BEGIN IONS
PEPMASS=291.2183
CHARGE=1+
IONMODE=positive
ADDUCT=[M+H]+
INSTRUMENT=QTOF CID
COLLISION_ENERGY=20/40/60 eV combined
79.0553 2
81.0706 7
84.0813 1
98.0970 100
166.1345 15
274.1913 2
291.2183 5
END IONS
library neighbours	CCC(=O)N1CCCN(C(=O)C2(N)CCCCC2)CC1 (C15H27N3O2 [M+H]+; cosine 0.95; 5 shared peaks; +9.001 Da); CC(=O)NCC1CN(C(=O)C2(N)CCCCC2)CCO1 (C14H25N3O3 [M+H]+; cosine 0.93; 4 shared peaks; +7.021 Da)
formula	C16H26N4O
fragments	166.1345 C9H16N3+, 98.0970 C6H12N+, 81.0706 C6H9+
rdbe	6
smiles	Cn1nccc1C1CCN(C(=O)C2(N)CCCCC2)CC1
name	1-[4-(1-methyl-1H-pyrazol-5-yl)piperidine-1-carbonyl]cyclohexan-1-amine
